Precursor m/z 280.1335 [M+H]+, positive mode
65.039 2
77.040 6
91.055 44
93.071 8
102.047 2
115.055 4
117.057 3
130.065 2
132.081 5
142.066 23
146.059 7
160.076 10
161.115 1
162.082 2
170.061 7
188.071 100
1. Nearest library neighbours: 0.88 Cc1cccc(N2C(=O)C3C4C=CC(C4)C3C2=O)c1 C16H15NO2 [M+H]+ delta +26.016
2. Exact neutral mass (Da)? 279.1259
3. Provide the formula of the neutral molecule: C18H17NO2
4. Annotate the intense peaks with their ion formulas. 188.071 C11H10NO2+; 170.061 C11H8NO+; 160.076 C10H10NO+; 146.059 C9H8NO+; 142.066 C10H8N+; 93.071 C7H9+; 91.055 C7H7+; 77.040 C6H5+
5. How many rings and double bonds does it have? 11
6. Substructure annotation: imide, benzene ring
7. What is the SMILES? Cc1cccc(N2C(=O)C3C(C2=O)C2C=CC3C23CC3)c1
8. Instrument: Bruker timsTOF Pro 2
9. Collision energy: 20/40/60 eV combined
10. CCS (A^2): 164.0
